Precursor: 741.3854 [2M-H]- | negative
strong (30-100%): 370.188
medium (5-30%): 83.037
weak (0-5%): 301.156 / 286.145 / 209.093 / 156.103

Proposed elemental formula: C19H25N5O3. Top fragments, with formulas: 370.188 C19H24N5O3-; 83.037 C2H3N4-. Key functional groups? carboxylic acid, amide, benzene ring, piperidine. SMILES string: Cc1nnnn1C(Cc1ccccc1)C(=O)N1CCCC(CCC(=O)O)C1. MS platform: Bruker timsTOF Pro 2. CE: 40 eV. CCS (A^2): 259.2.
